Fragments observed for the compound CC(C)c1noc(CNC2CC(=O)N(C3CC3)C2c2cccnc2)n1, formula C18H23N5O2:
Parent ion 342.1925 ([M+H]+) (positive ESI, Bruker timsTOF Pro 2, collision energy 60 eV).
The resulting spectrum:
m/z | 91.0553 | 92.0517 | 104.0505 | 106.0663 | 116.0506 | 117.0582 | 118.0644 | 119.0630 | 130.0656 | 131.0618 | 132.0706 | 144.0703 | 145.0769 | 159.0900 | 160.0884 | 173.1078
Relative | 0.47 | 0.19 | 0.14 | 0.10 | 0.14 | 1.00 | 0.84 | 0.24 | 0.21 | 0.35 | 0.24 | 0.25 | 0.50 | 0.11 | 0.09 | 0.12
assignment | - | C6H6N+ | C7H6N+ | C7H8N+ | C8H6N+ | C8H7N+ | C8H8N+ | C7H7N2+ | C9H8N+ | C8H7N2+ | C8H8N2+ | C9H8N2+ | C9H9N2+ | - | C9H10N3+ | C11H13N2+
Collision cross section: 184.7
